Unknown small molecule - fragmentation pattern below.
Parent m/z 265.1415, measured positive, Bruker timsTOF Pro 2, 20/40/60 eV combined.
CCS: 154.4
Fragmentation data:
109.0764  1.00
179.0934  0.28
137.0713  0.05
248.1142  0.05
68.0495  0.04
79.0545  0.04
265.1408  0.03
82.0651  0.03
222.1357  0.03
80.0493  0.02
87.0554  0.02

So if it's [M+H]+, the molecule itself is 265.1415 - 1.0073 = 264.1342 Da.
My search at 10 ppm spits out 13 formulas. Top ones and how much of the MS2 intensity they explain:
C8H17FN6O3 -1.5 ppm, 79%
C11H16N6O2 +2.8 ppm, 100%
C9H21N4O3P -3.4 ppm, 79%
C8H20N6O2S -9.9 ppm, 74%
The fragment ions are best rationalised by C11H16N6O2 (delta +2.8 ppm, RDBE 7).
Working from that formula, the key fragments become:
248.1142 C11H14N5O2+, loss of ammonia (H3N)
179.0934 C8H11N4O+, loss of C3H6N2O
109.0764 C6H9N2+, loss of C5H8N4O2
Substructures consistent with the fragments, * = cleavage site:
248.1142 *C(=O)NC(C)c1noc(Cn2nc(C)cc2C)n1
179.0934 *c1noc(Cn2nc(C)cc2C)n1
109.0764 *Cn1nc(C)cc1C
Formula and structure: C11H16N6O2; Cc1cc(C)nn1Cc1nc(C(C)NC(N)=O)no1
